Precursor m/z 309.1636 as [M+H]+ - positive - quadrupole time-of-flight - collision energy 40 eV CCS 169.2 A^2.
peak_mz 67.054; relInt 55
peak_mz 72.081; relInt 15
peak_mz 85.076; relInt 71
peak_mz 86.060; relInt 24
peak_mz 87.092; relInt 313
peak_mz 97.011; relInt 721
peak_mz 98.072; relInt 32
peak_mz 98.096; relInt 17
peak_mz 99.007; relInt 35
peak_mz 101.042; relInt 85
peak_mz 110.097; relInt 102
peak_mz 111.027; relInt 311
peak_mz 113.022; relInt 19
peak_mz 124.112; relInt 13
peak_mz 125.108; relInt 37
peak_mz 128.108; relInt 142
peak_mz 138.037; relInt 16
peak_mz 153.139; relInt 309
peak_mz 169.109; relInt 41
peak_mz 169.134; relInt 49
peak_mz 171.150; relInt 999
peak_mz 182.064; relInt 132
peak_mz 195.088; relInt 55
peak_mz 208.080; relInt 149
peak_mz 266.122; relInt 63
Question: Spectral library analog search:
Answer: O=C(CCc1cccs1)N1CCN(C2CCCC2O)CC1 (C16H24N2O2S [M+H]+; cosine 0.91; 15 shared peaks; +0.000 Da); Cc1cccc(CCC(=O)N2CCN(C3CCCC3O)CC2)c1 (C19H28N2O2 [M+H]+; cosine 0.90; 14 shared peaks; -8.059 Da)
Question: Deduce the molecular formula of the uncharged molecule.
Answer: C16H24N2O2S
Question: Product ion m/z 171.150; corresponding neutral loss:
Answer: C7H6OS
Question: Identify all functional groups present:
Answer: amide, alcohol, tertiary amine, piperazine, thiophene
Question: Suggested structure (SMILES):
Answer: O=C(CCc1ccsc1)N1CCN(C2CCCC2O)CC1
